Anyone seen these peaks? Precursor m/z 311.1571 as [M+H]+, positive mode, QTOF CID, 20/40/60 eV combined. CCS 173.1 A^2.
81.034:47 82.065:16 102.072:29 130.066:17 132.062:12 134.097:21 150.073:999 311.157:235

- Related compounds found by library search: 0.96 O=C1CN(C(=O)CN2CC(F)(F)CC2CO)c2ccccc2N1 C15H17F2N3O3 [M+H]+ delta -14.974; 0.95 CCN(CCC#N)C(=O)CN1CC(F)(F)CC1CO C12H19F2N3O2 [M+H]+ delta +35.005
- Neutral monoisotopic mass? 310.1493
- From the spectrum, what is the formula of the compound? C16H20F2N2O2
- Precursor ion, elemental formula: C16H21F2N2O2+
- Sum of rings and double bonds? 7
- Please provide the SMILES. O=C(CN1CC(F)(F)CC1CO)N1CCc2ccccc2C1
